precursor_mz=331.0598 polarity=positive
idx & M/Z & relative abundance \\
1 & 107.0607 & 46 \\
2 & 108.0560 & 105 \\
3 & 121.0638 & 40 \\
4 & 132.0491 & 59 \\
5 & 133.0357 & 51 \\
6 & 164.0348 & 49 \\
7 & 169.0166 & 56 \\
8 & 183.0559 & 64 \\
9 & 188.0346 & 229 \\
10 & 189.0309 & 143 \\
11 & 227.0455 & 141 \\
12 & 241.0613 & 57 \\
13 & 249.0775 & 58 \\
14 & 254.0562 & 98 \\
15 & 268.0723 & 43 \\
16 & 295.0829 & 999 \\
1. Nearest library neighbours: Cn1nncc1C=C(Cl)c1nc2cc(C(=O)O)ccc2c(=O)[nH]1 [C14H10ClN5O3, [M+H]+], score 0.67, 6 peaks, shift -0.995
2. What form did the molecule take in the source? [M+H]+
3. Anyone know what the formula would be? C15H11ClN4O3
4. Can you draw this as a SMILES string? Cn1cnc(C=C(Cl)c2nc3cc(C(=O)O)ccc3c(=O)[nH]2)c1
5. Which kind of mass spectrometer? Bruker timsTOF Pro 2
6. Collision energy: 40 eV
7. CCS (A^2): 178.2
